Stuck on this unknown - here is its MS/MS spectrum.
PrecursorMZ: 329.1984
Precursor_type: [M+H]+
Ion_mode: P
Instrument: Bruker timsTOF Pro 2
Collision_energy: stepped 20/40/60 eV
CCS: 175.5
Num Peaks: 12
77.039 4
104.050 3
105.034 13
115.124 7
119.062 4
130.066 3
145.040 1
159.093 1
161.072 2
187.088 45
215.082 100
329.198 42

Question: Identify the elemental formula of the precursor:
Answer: C18H25N4O2+
Question: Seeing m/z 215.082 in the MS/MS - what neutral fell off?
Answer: C6H14N2
Question: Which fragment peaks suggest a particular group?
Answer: 77.039 = phenyl
Question: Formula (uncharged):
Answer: C18H24N4O2
Question: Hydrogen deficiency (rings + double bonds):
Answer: 9
Question: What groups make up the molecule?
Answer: amide, tertiary amine, benzene ring, piperazine
Question: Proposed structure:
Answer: CC1CN(C)CCN1C(=O)CCCc1nnc(-c2ccccc2)o1
Question: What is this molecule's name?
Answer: 1-(2,4-dimethylpiperazin-1-yl)-4-(5-phenyl-1,3,4-oxadiazol-2-yl)butan-1-one
